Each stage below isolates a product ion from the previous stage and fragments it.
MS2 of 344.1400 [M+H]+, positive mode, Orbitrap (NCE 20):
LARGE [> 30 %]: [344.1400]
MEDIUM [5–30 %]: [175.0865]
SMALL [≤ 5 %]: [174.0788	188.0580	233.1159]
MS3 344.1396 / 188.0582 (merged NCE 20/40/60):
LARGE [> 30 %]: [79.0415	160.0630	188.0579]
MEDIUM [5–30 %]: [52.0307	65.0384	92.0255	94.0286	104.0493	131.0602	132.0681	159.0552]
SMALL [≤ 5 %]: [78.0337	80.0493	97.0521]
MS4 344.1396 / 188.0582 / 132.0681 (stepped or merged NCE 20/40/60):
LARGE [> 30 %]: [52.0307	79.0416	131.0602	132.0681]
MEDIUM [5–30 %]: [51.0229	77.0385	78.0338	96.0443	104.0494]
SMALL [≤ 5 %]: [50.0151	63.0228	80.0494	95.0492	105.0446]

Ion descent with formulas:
C18H19FN3O3+, minus C8H11FNO gives C10H8N2O2+, minus C2O2 gives C8H8N2+
Empirical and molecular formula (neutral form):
C18H18FN3O3
Annotated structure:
Cn1cc(-c2ccco2)nc1CCNC(=O)COc1ccc(F)cc1
